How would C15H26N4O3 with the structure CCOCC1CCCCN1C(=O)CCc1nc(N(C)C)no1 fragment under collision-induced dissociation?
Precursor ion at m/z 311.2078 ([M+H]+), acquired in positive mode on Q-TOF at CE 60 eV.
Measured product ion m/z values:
152.107  68; 110.097  9; 100.040  7; 98.097  100; 97.089  6; 96.081  7
82.066  15; 81.070  20; 79.055  16; 77.039  3; 72.045  4; 70.066  4
CCS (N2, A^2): 175.1
